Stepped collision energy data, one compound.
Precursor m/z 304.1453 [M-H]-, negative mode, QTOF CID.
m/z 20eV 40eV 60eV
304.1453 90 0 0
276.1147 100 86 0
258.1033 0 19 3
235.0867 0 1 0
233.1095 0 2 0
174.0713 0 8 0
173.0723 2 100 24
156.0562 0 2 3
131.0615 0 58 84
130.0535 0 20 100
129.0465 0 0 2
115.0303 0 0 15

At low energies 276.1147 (C17H14N3O-) dominates the spectrum; 130.0535 (C8H6N2-) does so at high energies.
What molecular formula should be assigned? C19H19N3O. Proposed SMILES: Cc1nc2c(C(=O)NC3(c4ccccc4)CCC3)cccc2[nH]1.
